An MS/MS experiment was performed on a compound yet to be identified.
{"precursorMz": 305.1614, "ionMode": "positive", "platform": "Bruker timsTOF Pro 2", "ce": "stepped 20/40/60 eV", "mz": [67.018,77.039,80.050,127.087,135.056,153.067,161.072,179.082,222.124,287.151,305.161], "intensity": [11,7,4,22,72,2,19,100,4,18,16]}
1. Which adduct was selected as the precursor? [M+H]+
2. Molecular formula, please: C15H20N4O3
3. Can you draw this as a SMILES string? Cc1cc(CN(C)C(=O)c2n[nH]c3c2CC(C)OC3C)no1
